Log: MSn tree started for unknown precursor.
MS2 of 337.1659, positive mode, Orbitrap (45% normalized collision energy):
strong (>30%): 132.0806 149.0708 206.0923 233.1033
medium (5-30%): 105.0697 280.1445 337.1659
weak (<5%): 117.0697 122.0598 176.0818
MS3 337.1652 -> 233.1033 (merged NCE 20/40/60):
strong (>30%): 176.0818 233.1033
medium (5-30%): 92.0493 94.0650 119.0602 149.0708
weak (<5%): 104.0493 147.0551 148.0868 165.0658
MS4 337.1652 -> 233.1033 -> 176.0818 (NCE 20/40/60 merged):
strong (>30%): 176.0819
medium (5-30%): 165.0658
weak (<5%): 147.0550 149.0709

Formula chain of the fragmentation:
C19H21N4O2+ -(C8H8)-> C11H13N4O2+ -(C2H3NO)-> C9H10N3O+
Precursor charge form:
[M+H]+
Candidate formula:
C19H20N4O2
Structure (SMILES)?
Cc1cnc2c(c1N1CCc3ccccc3C1)c(=O)n(C)c(=O)n2C
